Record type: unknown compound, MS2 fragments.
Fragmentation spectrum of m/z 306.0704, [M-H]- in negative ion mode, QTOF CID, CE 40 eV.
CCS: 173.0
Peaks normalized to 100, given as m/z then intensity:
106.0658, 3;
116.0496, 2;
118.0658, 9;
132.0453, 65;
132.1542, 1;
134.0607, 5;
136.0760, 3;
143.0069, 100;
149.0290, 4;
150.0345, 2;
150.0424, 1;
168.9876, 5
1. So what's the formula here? C16H15ClFNO2
2. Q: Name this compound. 2-(2-chloro-4-fluorophenyl)-N-[5-(hydroxymethyl)-2-methylphenyl]acetamide
3. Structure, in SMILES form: Cc1ccc(CO)cc1NC(=O)Cc1ccc(F)cc1Cl
